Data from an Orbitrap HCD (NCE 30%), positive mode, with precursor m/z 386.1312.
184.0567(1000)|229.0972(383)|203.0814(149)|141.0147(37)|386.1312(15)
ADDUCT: [M+H]+
FORMULA: C20H17F2N3O3
PRECURSOR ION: C20H18F2N3O3+
FRAGMENTS: 229.0972 C13H13N2O2+; 203.0814 C11H11N2O2+; 184.0567 C9H8F2NO+; 141.0147 C7H3F2O+
SMILES: COc1ccc(-c2ccc(=O)n(CCNC(=O)c3c(F)cccc3F)n2)cc1
